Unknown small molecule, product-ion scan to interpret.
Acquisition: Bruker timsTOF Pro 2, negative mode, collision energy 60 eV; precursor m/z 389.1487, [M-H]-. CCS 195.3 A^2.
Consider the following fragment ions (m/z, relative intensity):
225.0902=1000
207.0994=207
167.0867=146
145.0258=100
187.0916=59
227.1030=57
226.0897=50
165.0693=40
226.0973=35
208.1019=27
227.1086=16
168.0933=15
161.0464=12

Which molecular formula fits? C21H21F3N2O2
Structure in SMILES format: O=C(N)c1cccc(NC(=O)C2(c3cccc(C(F)(F)F)c3)CCCCC2)c1
